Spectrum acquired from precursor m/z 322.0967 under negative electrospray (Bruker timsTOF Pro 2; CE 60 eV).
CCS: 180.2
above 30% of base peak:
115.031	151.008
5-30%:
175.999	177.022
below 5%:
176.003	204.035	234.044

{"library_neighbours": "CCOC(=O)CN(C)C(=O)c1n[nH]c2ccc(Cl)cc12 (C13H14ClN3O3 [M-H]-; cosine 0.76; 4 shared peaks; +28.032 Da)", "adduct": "[M-H]-", "candidate_formulas": "C15H18ClN3O3 (+1.0 ppm), C12H19ClFN3O4 (-2.6 ppm), C13H17N5O3S (-3.8 ppm), C8H15ClFN9O2 (+5.7 ppm), C8H20F3N5OS2 (-6.7 ppm); 55 CHNOPSFCl formulas within 10 ppm", "formula": "C15H18ClN3O3", "fragments": "151.008 C7H4ClN2-; 115.031 C7H3N2-", "smiles": "CC(COC1CCOC1)NC(=O)c1n[nH]c2ccc(Cl)cc12", "name": "5-chloro-N-[1-(oxolan-3-yloxy)propan-2-yl]-1H-indazole-3-carboxamide"}
